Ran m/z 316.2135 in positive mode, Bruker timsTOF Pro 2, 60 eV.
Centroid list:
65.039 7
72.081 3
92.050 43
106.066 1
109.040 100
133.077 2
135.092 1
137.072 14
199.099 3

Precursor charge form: [M+H]+. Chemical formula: C17H25N5O. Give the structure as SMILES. CCn1nc(C)cc1C(=O)N(CCN(C)C)Cc1ccccn1.
